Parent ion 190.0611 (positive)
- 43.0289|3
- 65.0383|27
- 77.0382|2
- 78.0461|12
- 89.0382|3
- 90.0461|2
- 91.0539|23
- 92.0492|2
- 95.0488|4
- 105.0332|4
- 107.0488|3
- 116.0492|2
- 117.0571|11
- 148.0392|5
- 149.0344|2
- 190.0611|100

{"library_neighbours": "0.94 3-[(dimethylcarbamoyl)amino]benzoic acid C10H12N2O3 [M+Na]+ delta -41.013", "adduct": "[M+H]+", "formula": "C9H7N3O2", "fragments": "105.0332 C7H5O+, 95.0488 C6H7O+, 78.0461 C6H6+", "smiles": "c1cn(-c2ccc(C(=O)O)cc2)nn1", "instrument": "Orbitrap ID-X", "collision_energy": "stepped or merged NCE 20/45/60"}
